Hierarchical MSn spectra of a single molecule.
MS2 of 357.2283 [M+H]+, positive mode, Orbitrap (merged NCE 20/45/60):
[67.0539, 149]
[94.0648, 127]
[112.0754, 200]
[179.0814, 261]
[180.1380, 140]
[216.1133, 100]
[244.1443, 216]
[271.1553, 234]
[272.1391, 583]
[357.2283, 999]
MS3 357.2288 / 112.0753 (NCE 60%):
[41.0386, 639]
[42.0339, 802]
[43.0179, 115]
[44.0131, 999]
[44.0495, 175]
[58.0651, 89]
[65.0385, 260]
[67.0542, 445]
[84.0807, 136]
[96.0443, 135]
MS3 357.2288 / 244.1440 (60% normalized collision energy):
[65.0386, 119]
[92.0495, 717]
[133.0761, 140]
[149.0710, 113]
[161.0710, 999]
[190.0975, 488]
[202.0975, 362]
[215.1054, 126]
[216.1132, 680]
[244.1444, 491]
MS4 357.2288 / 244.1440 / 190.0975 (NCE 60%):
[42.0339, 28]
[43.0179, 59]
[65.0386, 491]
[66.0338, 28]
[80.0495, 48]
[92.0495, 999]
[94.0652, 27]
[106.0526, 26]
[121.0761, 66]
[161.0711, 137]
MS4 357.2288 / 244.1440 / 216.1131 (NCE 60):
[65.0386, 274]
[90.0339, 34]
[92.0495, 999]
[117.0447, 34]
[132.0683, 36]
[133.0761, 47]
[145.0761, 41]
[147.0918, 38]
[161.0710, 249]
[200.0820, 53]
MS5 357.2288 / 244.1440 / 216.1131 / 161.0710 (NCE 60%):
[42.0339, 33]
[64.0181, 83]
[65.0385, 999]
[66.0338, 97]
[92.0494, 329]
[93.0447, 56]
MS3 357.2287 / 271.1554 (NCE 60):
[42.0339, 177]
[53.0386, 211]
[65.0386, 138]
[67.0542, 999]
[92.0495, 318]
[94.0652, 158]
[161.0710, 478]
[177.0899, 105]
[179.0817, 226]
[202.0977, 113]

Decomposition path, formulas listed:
C20H29N4O2+, minus C14H19N3O gives C6H10NO+
C20H29N4O2+, minus C6H11NO gives C14H18N3O+, minus C4H6 gives C10H12N3O+
C20H29N4O2+, minus C6H11NO gives C14H18N3O+, minus C2H4 gives C12H14N3O+, minus C3H5N gives C9H9N2O+
C20H29N4O2+, minus C5H10O gives C15H19N4O+
Which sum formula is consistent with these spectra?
C20H28N4O2
What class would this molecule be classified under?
Furo2,3-dpyrimidines
Tentative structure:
C1C(C(=O)NC2CCCC2)CCCN1c1nc(C)nc2oc(C)c(C)c12
Compound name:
N-CYCLOPENTYL-1-{2,5,6-TRIMETHYLFURO[2,3-D]PYRIMIDIN-4-YL}PIPERIDINE-3-CARBOXAMIDE
